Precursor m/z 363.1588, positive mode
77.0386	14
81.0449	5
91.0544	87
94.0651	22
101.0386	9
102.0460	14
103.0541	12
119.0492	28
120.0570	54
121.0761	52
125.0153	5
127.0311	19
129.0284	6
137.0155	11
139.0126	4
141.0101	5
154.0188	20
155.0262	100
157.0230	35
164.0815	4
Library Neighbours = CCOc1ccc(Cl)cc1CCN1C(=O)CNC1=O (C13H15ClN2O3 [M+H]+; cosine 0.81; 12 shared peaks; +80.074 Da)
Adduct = [M+H]+
Formula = C18H23ClN4O2
Diagnostic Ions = 91.0544 = benzyl/tropylium, 77.0386 = phenyl
Smiles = CCOc1ccc(Cl)cc1CCNC(=O)NC1CCc2[nH]ncc2C1
Instrument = Bruker timsTOF Pro 2
Collision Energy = 60 eV
Ccs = 183.9
